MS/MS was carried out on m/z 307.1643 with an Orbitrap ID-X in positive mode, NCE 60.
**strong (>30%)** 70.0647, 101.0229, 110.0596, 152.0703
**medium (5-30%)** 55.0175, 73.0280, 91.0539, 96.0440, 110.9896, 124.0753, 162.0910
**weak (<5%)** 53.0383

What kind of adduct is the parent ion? [M+H]+. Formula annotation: C16H22N2O4. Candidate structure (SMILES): CCOC(=O)CCC(=O)N1CCC(Oc2ccc(C)cn2)C1.
